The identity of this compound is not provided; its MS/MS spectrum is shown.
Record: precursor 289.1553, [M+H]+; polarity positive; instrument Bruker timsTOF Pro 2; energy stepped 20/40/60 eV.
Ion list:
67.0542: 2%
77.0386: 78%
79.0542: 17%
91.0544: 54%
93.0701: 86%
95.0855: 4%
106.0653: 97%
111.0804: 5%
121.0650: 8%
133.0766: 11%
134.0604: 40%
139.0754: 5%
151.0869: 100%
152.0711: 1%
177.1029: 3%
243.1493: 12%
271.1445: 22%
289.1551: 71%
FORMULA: C16H20N2O3
SMILES: Cc1cnc(C(=O)NC2CC3CC(C(=O)O)CC32)cc1C
